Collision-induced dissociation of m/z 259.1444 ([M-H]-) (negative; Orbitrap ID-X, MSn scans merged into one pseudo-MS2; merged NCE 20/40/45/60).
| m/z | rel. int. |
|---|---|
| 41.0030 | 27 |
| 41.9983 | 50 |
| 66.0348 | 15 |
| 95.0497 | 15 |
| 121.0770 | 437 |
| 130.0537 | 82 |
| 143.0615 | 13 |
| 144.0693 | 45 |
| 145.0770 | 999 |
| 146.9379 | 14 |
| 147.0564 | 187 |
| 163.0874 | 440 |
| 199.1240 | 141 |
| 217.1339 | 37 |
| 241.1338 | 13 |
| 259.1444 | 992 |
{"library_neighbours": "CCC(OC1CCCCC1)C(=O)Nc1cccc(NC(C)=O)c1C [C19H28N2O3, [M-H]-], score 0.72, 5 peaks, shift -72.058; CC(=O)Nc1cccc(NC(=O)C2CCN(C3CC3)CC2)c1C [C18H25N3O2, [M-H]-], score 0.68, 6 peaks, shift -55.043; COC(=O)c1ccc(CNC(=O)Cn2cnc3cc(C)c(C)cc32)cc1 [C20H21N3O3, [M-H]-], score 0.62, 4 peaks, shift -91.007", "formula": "C15H20N2O2", "diagnostic_ions": "41.9983 = cyanate", "smiles": "CC(=O)Nc1cccc(NC(=O)C2CC2(C)C)c1C"}
